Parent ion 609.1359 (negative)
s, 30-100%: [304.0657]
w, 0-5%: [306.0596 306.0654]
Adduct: [2M-H]-
Formula: C15H15NO4S
Fragments: 304.0657 C15H14NO4S-
Instrument: Bruker timsTOF Pro 2
Collision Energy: 20 eV
Ccs: 224.4
